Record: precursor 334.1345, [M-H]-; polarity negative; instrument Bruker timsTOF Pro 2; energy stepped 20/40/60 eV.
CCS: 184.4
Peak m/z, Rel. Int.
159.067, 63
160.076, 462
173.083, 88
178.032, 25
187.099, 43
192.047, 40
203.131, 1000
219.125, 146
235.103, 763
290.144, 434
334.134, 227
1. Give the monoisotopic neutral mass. 335.1416
2. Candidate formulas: C15H21N5O2S (+0.5 ppm), C12H19F2N5O4 (+3.8 ppm), C12H20ClF2N7 (-5.7 ppm), C18H23FNO2P (-9.7 ppm); 46 CHNOPSFCl formulas within 10 ppm
3. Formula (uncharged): C15H21N5O2S
4. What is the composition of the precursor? C15H20N5O2S-
5. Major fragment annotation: 290.144 C14H20N5S-; 235.103 C11H15N4S-; 203.131 C11H15N4-
6. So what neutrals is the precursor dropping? CO2 (carbon dioxide) to 290.144
7. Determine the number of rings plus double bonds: 8
8. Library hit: 5-[({6-butyl-5,7-dimethyl-[1,2,4]triazolo[1,5-a]pyrimidin-2-yl}sulfanyl)methyl]-1,3-oxazolidin-2-one
9. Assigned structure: N1CC(CSc2nc3nc(C)c(CCCC)c(C)n3n2)OC1=O
